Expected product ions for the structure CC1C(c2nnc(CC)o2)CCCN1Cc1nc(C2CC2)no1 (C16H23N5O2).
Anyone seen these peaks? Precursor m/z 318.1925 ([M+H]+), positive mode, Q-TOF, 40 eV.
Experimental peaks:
208.145 100 C11H18N3O+
179.119 18 C10H15N2O+
165.103 4 C9H13N2O+
153.103 18 C8H13N2O+
152.119 5 C8H14N3+
151.087 33 C8H11N2O+
139.087 12 C7H11N2O+
110.097 17 C7H12N+
96.082 2 C6H10N+
84.082 2 C5H10N+
70.066 2 C4H8N+
Ion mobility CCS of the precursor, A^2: 178.6
